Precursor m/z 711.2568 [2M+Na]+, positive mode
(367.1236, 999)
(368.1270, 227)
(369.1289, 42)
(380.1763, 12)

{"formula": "C19H18F2N2O2", "instrument": "Bruker timsTOF Pro 2", "collision_energy": "20 eV", "ccs": "260.4"}
